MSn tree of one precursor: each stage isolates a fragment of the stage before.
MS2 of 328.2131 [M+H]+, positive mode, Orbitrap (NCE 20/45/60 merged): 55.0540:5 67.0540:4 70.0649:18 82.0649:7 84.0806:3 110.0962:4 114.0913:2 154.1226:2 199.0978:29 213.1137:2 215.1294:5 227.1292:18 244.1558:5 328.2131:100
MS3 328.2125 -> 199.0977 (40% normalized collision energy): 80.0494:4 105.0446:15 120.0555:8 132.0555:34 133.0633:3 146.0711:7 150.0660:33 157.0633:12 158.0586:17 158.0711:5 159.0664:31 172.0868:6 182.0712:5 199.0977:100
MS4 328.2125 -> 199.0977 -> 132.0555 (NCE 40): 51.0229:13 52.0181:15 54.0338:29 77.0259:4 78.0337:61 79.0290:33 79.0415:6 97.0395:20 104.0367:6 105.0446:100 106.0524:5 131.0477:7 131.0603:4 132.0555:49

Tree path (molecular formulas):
C18H26N5O+ -(C7H15NO)-> C11H11N4+ -(C4H5N)-> C7H6N3+
Composition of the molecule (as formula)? C18H25N5O. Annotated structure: C1CC(N2CCC(Nc3nccn4nc(C5CC5)cc34)C2)CCO1.
